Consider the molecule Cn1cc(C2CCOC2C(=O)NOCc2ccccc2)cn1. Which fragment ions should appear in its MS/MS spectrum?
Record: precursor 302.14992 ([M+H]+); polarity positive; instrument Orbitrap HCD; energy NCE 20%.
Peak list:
91.05402:100 121.07586:2 123.05505:3 151.08629:60 197.10706:4 211.09511:2 223.12271:5 241.13327:17 302.14957:34
